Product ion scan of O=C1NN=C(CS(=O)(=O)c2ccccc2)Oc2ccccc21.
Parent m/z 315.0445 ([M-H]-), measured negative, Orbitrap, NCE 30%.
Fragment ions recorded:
mass/charge	Abund (%)	annotation
315.0456	33	C15H11N2O4S-
180.9967	31	C8H5O3S-
180.0127	100	C8H6NO2S-
141.0016	75	C6H5O2S-
134.0248	3	C7H4NO2-
123.0451	2	C7H7O2-
121.0295	11	C7H5O2-
116.0506	2	C8H6N-
